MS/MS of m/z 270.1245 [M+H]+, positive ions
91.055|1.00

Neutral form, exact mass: 269.1164. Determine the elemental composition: C15H15N3O2. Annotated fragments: 91.055 C7H7+. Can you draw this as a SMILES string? CCC(Cc1ccccc1)c1nc(-c2cocn2)no1. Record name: 3-(1,3-oxazol-4-yl)-5-(1-phenylbutan-2-yl)-1,2,4-oxadiazole. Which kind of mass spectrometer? Bruker timsTOF Pro 2. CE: 60 eV.
